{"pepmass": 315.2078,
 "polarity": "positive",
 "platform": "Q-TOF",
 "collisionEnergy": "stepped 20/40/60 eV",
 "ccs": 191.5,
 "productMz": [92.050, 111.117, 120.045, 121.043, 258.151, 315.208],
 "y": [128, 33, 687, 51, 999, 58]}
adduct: [M+H]+
formula: C19H26N2O2
smiles: c1cc(NC(=O)C2CCC(C)(C)CC2)ccc1C(=O)NC1CC1
